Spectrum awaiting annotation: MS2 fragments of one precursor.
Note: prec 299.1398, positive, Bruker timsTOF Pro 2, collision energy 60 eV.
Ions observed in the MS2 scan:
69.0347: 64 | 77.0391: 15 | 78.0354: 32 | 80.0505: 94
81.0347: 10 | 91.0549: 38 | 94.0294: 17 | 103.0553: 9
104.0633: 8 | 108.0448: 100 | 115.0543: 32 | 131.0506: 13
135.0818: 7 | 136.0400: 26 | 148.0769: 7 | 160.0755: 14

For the [M+H]+ case the neutral comes to 299.1398 - 1.0073 = 298.1325 Da.
Candidate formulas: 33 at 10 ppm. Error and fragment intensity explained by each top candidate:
C10H18N8OS +0.3 ppm, 100%
C14H19FN2O4 -1.2 ppm, 100%
C17H18N2O3 +2.6 ppm, 100%
Fragment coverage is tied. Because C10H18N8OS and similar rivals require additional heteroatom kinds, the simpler C17H18N2O3 is chosen (+2.6 ppm; RDBE 10).
My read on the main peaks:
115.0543 C9H7+, loss of C8H12N2O3
108.0448 C6H6NO+, loss of C11H13NO2
91.0549 C7H7+, loss of C10H12N2O3; benzyl/tropylium
80.0505 C5H6N+, loss of C12H13NO3
69.0347 C4H5O+, loss of C13H14N2O2
Which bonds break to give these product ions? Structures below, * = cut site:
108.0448 *c1ncoc1C1CC1
The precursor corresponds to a C17H18N2O3 species with structure C1CC1c1ocnc1C(=O)N1CCc2ccc(OC)cc2C1.
